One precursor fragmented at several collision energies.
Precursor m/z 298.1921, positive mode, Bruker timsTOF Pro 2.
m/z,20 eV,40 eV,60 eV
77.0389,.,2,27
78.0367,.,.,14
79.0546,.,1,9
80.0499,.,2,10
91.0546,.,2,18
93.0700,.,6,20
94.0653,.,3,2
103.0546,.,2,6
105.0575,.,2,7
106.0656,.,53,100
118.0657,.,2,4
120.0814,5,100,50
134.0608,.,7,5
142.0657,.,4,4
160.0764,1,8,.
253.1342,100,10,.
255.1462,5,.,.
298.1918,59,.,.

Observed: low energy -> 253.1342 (C16H17N2O+) base peak; high energy -> 106.0656 (C7H8N+) base peak.
1. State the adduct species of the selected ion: [M+H]+
2. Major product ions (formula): 253.1342 C16H17N2O+; 120.0814 C8H10N+; 106.0656 C7H8N+; 93.0700 C7H9+; 91.0546 C7H7+; 77.0389 C6H5+
3. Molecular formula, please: C18H23N3O
4. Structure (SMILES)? Cc1ccc(CN(C)C)cc1NC(=O)CCc1ccncc1
